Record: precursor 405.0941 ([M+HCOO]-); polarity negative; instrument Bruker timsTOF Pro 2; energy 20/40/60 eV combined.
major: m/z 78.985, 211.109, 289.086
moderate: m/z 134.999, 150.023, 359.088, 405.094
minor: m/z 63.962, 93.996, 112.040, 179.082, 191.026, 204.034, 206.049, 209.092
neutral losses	CH2O2 (formic acid from the adduct) to 359.088
formula	C12H19F3N2O5S
smiles	COC1CC(C(=O)N2CCC(O)(C(F)(F)F)C2)N(S(C)(=O)=O)C1
